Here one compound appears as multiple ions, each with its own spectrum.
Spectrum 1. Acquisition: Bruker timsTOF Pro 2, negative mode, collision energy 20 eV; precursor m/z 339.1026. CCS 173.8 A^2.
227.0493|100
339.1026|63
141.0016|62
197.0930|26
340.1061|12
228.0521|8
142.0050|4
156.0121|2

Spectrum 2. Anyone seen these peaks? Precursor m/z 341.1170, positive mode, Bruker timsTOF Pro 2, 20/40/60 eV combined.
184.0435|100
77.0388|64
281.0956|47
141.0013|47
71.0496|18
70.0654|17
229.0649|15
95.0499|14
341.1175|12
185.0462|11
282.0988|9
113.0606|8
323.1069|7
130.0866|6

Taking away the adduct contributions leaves 340.1099 from 339.1026 as [M-H]-; 340.1097 from 341.1170 as [M+H]+.
Formula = C15H20N2O5S
Fragments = from the [M+H]+ precursor, 281.0956 C13H17N2O3S+; 184.0435 C8H10NO2S+; 141.0013 C6H5O2S+; 77.0388 C6H5+; 71.0496 C4H7O+
Smiles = CC(NS(=O)(=O)c1ccccc1)C(=O)NC(CC(=O)O)C1CC1
